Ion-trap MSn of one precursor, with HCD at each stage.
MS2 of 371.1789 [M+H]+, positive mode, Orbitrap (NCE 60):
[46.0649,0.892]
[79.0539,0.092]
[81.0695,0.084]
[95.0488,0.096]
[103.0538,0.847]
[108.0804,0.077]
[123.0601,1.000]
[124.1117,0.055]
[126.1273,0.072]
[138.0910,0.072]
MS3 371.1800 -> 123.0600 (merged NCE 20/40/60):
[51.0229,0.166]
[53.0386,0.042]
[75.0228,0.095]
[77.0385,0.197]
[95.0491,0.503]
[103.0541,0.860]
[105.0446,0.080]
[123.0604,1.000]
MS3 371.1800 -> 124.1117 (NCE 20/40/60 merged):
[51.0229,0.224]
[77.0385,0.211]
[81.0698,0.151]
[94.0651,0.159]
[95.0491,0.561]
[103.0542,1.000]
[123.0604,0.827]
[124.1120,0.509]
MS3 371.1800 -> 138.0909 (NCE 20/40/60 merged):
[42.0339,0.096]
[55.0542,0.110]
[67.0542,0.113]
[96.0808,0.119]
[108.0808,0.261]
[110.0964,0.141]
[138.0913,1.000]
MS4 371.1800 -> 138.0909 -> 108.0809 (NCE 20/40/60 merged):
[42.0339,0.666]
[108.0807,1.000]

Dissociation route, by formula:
C18H28FN2O3S+ -(C10H20N2O3S)-> C8H8F+
C18H28FN2O3S+ -(C10H14FNO3S)-> C8H14N+
C18H28FN2O3S+ -(C10H16FNO2S)-> C8H12NO+ -(CH2O)-> C7H10N+
Q: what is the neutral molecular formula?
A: C18H27FN2O3S
Q: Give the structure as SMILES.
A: CN(C)C1CCC2C(C1)OCCN2S(=O)(=O)CCc1ccc(F)cc1
Q: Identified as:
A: 4-[2-(4-fluorophenyl)ethanesulfonyl]-N,N-dimethyl-octahydro-2H-1,4-benzoxazin-7-amine
